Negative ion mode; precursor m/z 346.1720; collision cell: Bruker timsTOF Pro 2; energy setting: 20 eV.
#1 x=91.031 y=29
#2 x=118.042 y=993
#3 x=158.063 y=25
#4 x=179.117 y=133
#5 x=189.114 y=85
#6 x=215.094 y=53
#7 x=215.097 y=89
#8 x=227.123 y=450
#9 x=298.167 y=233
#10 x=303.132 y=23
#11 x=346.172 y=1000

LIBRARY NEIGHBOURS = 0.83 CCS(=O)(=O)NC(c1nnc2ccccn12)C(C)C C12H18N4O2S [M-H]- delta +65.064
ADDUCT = [M-H]-
CANDIDATE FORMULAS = C12H20F3N9 (-0.3 ppm), C17H25N5OS (+3.7 ppm), C9H24ClF2N9O (+9.3 ppm); 34 CHNOPSFCl formulas within 10 ppm
FORMULA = C17H25N5OS
PRECURSOR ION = C17H24N5OS-
FRAGMENTS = 298.167 C16H20N5O-; 227.123 C11H19N2OS-; 215.094 C11H11N4O-; 189.114 C10H13N4-; 118.042 C6H4N3-
NEUTRAL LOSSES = CH4S (methanethiol) to 298.167
SMILES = CSC1CCC(NC(=O)NC(c2nnc3ccccn23)C(C)C)C1
NAME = 1-(2-methyl-1-{[1,2,4]triazolo[4,3-a]pyridin-3-yl}propyl)-3-[3-(methylsulfanyl)cyclopentyl]urea
